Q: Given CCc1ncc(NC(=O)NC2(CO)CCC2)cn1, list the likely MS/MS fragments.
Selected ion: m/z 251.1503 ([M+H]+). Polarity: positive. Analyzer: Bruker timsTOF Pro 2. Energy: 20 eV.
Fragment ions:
Mz 102.0917 int 136
Mz 124.0876 int 159
Mz 150.0669 int 999
Mz 251.1508 int 238
